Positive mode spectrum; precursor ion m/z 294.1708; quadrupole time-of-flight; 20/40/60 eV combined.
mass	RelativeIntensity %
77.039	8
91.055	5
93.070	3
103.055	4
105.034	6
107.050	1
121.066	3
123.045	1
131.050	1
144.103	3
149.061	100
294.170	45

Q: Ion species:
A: [M+H]+
Q: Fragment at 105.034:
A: C7H5O+
Q: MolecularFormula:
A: C16H23NO4
Q: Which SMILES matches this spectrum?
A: COCC1CC(OC)CN1Cc1cccc2c1OCCO2
